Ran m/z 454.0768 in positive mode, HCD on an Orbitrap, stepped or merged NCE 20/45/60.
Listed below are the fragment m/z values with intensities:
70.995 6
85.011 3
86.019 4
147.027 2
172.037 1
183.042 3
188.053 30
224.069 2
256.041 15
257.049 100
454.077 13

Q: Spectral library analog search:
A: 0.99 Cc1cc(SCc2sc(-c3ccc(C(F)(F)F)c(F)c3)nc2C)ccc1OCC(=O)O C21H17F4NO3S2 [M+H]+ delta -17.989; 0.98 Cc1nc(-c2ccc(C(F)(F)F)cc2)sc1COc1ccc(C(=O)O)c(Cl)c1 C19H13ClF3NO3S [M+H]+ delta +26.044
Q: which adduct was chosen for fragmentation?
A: [M+H]+
Q: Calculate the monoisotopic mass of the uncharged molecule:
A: 453.0680
Q: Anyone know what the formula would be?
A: C21H18F3NO3S2
Q: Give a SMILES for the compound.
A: Cc1cc(SCc2sc(-c3ccc(C(F)(F)F)cc3)nc2C)ccc1OCC(=O)O
